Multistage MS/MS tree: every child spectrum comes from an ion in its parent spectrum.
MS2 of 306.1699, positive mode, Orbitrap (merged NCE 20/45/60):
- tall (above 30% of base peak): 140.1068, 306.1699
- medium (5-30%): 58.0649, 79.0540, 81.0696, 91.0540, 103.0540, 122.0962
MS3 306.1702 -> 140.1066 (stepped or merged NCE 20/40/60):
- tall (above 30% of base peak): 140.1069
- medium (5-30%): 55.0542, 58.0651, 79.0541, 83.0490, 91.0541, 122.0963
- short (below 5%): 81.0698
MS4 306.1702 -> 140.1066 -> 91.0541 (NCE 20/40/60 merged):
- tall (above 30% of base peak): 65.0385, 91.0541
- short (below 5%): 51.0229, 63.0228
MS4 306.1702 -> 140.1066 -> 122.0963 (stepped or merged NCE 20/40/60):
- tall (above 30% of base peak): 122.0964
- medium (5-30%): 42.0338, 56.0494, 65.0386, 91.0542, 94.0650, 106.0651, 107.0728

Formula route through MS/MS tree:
C17H24NO4+ -(C9H10O3)-> C8H14NO+ -(CH7NO)-> C7H7+
C17H24NO4+ -(C9H10O3)-> C8H14NO+ -(H2O)-> C8H12N+
Adduct: [M+H]+. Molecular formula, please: C17H23NO4. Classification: Alkaloids and derivatives > Tropane alkaloids. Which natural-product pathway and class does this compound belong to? Alkaloids; Ornithine alkaloids; Tropane alkaloids. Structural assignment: CN1C2CC(OC(=O)C(CO)c3ccccc3)CC1C(O)C2. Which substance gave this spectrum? anisodamine. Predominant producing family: Solanaceae.
